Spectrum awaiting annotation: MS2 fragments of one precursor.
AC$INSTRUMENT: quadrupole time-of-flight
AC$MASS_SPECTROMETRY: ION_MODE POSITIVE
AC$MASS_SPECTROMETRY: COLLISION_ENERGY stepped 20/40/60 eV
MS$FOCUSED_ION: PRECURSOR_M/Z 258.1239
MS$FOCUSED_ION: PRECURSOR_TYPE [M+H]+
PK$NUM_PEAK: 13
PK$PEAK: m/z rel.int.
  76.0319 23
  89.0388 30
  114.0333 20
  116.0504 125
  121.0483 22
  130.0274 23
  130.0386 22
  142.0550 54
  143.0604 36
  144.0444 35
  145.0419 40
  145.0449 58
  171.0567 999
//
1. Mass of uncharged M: 257.1164
2. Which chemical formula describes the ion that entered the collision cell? C14H16N3O2+
3. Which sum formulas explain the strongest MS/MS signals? 171.0567 C10H7N2O+, 144.0444 C9H6NO+, 143.0604 C9H7N2+, 142.0550 C9H6N2+, 116.0504 C8H6N+
4. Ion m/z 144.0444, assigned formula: C9H6NO+
5. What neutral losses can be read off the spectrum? C4H9NO (morpholine) to 171.0567
6. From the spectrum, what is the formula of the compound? C14H15N3O2
7. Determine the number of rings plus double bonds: 9
8. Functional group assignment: amide, benzene ring, morpholine, pyrazole
9. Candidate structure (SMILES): O=C(c1ccccc1-n1cccn1)N1CCOCC1
